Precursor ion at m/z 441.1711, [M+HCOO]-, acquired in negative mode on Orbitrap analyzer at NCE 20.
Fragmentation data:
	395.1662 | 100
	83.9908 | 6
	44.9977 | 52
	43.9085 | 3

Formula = C20H24N6OS
Groups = amide; tertiary amine; benzene ring; piperidine; thiazole
Smiles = c1(C(NC(=O)CN2CCC(Cn3ccnn3)CC2)c2ccccc2)nccs1
